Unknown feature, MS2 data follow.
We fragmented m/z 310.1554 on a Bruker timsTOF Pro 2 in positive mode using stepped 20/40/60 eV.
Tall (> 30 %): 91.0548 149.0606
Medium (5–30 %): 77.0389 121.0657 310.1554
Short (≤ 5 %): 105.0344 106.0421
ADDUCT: [M+H]+
NEUTRAL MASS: 309.1477
PRECURSOR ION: C18H20N3O2+
FRAGMENTS: 149.0606 C9H9O2+; 121.0657 C8H9O+; 91.0548 C7H7+
DIAGNOSTIC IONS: 105.0344 = benzoyl; 77.0389 = phenyl
FORMULA: C18H19N3O2
RDBE: 11
GROUPS: amide; methoxy; nitrile; benzene ring; pyridine
SMILES: C(CC#N)N(Cc1ccccn1)C(=O)c1ccc(C)c(OC)c1
